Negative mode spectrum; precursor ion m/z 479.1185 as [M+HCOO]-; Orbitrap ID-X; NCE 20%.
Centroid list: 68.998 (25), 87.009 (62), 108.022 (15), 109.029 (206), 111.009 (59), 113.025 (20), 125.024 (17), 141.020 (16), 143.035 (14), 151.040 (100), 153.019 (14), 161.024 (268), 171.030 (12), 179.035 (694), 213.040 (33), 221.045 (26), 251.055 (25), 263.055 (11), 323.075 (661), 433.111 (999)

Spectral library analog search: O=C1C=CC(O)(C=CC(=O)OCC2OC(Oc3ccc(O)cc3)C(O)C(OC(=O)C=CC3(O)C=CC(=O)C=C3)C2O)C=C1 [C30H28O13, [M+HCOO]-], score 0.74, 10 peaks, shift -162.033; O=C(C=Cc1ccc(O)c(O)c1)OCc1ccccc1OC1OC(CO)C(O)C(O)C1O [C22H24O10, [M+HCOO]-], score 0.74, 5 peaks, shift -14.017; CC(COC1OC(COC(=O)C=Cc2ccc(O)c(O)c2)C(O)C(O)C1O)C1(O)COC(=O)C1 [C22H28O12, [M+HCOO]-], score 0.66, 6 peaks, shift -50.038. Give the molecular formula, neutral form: C21H22O10. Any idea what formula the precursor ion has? C22H23O12-. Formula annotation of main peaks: 433.111 C21H21O10-; 179.035 C9H7O4-; 161.024 C9H5O3-; 151.040 C8H7O3-; 109.029 C6H5O2-. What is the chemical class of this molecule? Saccharolipids. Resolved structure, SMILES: C1(O)C(Oc2ccc(O)cc2)OC(COC(=O)C=CC2(O)C=CC(=O)C=C2)C(O)C1O. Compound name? Robustaside D. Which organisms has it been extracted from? Grevillea robusta.
